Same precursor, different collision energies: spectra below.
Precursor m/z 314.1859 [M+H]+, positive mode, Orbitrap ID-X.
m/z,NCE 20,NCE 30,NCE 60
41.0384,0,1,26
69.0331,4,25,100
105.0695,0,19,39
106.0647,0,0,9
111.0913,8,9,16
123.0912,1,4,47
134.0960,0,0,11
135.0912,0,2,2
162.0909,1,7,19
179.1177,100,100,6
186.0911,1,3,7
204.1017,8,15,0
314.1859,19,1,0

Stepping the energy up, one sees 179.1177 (C10H15N2O+) lose its lead to 69.0331 (C4H5O+).
1. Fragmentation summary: 204.1017 C12H14NO2+; 179.1177 C10H15N2O+; 162.0909 C10H12NO+; 134.0960 C9H12N+; 123.0912 C7H11N2+; 111.0913 C6H11N2+; 69.0331 C4H5O+; 41.0384 C3H5+
2. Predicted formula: C18H23N3O2
3. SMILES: CC(=O)c1ccc(NC(=O)C(C)Cn2nc(C)c(C)c2C)cc1
